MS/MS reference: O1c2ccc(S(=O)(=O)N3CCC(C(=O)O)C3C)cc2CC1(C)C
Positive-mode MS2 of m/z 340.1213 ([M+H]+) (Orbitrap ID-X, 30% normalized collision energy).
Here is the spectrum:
211.0426 | 100 (C10H11O3S+)
112.0757 | 39 (C6H10NO+)
163.0755 | 21
242.1541 | 9
128.0706 | 8 (C6H10NO2+)
147.0806 | 4 (C10H11O+)
69.0335 | 3 (C4H5O+)
